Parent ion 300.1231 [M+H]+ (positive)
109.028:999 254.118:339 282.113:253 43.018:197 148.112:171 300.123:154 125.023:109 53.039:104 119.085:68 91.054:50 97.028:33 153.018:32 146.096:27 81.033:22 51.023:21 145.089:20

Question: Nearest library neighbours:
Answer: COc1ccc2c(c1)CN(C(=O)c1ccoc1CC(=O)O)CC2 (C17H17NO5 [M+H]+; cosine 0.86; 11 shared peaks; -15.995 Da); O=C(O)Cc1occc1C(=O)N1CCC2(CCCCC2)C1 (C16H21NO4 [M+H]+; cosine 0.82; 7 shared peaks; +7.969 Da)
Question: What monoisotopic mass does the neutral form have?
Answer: 299.1158
Question: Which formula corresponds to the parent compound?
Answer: C17H17NO4
Question: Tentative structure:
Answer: C(C(=O)O)c1occc1C(=O)N1CCc2ccccc2CC1
Question: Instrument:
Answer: Orbitrap ID-X, MSn scans merged into one pseudo-MS2
Question: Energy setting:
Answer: stepped or merged NCE 20/30/40/60
